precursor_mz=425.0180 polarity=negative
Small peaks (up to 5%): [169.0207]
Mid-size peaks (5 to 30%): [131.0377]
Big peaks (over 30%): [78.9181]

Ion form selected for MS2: [M-H]-. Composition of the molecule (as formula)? C17H19BrN2O4S. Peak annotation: 169.0207 C7H7NO2S-; 131.0377 C8H5NO-; 78.9181 Br-. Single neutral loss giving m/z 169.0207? C10H11BrNO2. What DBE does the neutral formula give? 9. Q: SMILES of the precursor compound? c1cc(C(=O)Nc2cc(S(=O)(=O)N3CCCCC3)ccc2C)oc1Br. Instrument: Bruker timsTOF Pro 2. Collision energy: 60 eV. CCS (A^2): 192.6.
